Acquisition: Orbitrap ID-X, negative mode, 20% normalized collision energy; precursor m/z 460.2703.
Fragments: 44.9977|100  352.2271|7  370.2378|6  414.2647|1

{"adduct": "[M+HCOO]-", "formula": "C25H37NO4", "precursor_ion": "C26H38NO6-", "fragments": "370.2378 C23H32NO3-; 352.2271 C23H30NO2-", "smiles": "C1C(O)C(C=CC(O)CCc2ccccc2)C(CC=CCCCC(=O)NCC)C1O", "name": "Bimatoprost"}
